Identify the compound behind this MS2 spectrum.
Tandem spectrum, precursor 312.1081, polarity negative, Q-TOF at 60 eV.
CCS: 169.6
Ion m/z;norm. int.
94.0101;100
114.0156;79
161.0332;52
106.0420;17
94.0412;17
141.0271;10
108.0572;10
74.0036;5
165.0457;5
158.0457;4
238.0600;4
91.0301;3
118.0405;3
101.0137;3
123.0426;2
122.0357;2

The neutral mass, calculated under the [M-H]- assumption, is 312.1081 + 1.0073 = 313.1154 Da.
Formula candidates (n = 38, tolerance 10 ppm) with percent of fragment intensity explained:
C13H14F3N5O +1.1 ppm, 99%
C15H20FNO3S +1.9 ppm, 97%
C9H21FN5O2PS +5.2 ppm, 96%
C8H17F2N7O2S +6.8 ppm, 96%
m/z 91.0301 cannot arise from C15H20FNO3S, but from C13H14F3N5O it is readily C5H3N2-.
C13H14F3N5O (+1.1 ppm, RDBE 8) gives the best fit to the product ions.
Peak-by-peak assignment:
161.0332 C6H4F3N2-, loss of C7H9N3O
141.0271 C6H3F2N2-, loss of C7H10FN3O
108.0572 C5H6N3-, loss of C8H7F3N2O
94.0412 C4H4N3-, loss of C9H9F3N2O
74.0036 C5N-, loss of C8H13F3N4O
Fragmentation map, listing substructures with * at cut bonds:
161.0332 *N(*)c1ccc(C(F)(F)F)cn1
94.0412 *CC(*)c1ncn[nH]1
74.0036 *c1ccc(*)nc1
Pretty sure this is COC1CC(c2ncn[nH]2)N(c2ccc(C(F)(F)F)cn2)C1 - formula checks out as C13H14F3N5O.
